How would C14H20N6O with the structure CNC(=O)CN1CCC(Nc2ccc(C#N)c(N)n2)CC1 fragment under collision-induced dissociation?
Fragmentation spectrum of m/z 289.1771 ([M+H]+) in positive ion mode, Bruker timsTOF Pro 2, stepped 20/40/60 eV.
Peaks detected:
ms2 <- data.frame(mzs = c(155.1183, 96.0810, 289.1762, 101.0711, 187.0990, 84.0801, 124.0760, 230.1376, 118.0402, 158.0610),
  intensities = c(100, 90, 65, 32, 31, 13, 9, 6, 5, 2),
  label = c("C8H15N2O+", "C6H10N+", "C14H21N6O+", "C4H9N2O+", "C10H11N4+", "C5H10N+", "C7H10NO+", NA, "C6H4N3+", NA))
